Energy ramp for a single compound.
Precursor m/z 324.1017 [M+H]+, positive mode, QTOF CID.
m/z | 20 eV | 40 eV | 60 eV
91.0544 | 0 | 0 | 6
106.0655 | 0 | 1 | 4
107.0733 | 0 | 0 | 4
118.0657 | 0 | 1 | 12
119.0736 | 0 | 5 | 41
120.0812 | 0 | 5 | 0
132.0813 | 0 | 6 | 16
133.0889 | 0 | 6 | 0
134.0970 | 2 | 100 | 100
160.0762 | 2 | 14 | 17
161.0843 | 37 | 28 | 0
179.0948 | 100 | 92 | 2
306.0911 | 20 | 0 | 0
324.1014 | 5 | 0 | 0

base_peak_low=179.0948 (C10H13NO2+); base_peak_high=134.0970 (C9H12N+)
1. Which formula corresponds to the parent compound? C14H17N3O4S
2. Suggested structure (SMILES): c1cc(S(=O)(=O)N(C)c2cccc(CCC(=O)O)c2)nn1C
